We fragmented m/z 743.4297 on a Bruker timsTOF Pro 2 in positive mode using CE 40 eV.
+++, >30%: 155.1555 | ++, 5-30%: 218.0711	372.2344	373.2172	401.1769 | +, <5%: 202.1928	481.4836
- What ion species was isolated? [2M+H]+
- State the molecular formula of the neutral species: C20H26FN5O
- Any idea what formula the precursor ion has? C40H53F2N10O2+
- Fragmentation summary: 155.1555 C9H19N2+
- Give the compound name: 4-cyclopentyl-N-{1-[(2-fluorophenyl)methyl]-1H-pyrazol-5-yl}piperazine-1-carboxamide
- Assigned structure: C1CCCC1N1CCN(C(=O)Nc2ccnn2Cc2ccccc2F)CC1
